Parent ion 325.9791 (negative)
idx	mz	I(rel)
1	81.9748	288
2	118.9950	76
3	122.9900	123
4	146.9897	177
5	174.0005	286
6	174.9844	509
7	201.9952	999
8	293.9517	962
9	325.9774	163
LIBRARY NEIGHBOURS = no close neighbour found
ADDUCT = [M-H]-
FORMULA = C12H9NO6S2
FRAGMENTS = 293.9517 C11H4NO5S2-, 201.9952 C10H4NO2S-, 174.0005 C9H4NOS-, 146.9897 C8H3OS-, 118.9950 C7H3S-
GROUPS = ester; methoxy; sulfonamide; furan; thiophene
SMILES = COC(=O)C1=C(O)c2sc(-c3ccco3)cc2S(=O)(=O)N1
INSTRUMENT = Orbitrap ID-X
COLLISION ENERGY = stepped or merged NCE 15/20/60
